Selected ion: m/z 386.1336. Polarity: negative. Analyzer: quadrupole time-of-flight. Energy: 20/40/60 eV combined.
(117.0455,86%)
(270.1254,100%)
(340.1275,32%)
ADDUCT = [M+HCOO]-
FORMULA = C16H18F3N3O2
GROUPS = amide, alcohol, benzene ring, piperidine, imidazole, trifluoromethyl
SMILES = CC(C(=O)N1CCCC(O)(C(F)(F)F)C1)n1cnc2ccccc21
